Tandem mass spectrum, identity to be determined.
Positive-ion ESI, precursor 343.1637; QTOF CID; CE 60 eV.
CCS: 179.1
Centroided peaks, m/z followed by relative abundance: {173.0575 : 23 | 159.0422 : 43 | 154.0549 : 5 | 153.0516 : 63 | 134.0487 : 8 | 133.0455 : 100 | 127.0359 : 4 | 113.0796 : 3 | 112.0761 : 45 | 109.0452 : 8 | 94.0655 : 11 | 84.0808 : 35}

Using [M+H]+, the arithmetic 343.1637 - 1.0073 gives 342.1564 Da for M.
Searched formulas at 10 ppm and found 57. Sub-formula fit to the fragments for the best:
C12H19FN8O3 0.0 ppm, 93%
C17H21F3N2O2 +2.7 ppm, 99%
C15H18N8O2 +3.4 ppm, 96%
The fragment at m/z 109.0452 argues against C15H18N8O2, since only C17H21F3N2O2 gives a fit, namely C7H6F+.
C17H21F3N2O2 accounts for the largest share of fragment intensity and is selected (+2.7 ppm, RDBE 7).
Interpreting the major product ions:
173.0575 C9H8F3+, loss of C8H14N2O2
159.0422 C8H6F3+, loss of C9H16N2O2
112.0761 C6H10NO+, loss of C11H12F3NO
94.0655 C6H8N+, loss of C11H14F3NO2
84.0808 C5H10N+, loss of C12H12F3NO2; tetrahydropyridinium (piperidine type)
These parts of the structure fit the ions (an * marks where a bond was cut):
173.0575 *C(C)c1ccc(C(F)(F)F)cc1
159.0422 *C(*)c1ccc(C(F)(F)F)cc1
84.0808 *C1CCN(*)CC1
Verdict: CC(CC(=O)N1CCC(C(N)=O)CC1)c1ccc(C(F)(F)F)cc1 (formula C17H21F3N2O2).
